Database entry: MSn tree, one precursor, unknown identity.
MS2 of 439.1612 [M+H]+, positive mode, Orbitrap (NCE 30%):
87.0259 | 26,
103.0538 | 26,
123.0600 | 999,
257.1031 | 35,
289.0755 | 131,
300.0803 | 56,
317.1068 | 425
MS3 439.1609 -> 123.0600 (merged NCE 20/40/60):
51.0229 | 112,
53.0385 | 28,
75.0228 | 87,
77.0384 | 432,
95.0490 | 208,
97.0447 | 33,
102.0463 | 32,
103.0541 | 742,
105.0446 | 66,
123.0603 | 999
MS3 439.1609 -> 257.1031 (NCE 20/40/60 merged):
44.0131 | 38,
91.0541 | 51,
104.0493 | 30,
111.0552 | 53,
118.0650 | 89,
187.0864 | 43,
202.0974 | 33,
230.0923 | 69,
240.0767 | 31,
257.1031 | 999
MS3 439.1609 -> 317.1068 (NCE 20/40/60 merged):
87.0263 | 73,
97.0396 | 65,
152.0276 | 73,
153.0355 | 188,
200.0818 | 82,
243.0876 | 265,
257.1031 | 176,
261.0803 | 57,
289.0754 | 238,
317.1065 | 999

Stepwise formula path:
C23H24FN4O2S+ -(C15H16N4O2S)-> C8H8F+
C23H24FN4O2S+ -(C10H11FS)-> C13H13N4O2+
C23H24FN4O2S+ -(C8H7F)-> C15H17N4O2S+
Question: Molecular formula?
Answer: C23H23FN4O2S
Question: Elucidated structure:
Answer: CC(NC(=O)c1ccc(Oc2nccnc2N2CCSCC2)cc1)c1ccc(F)cc1
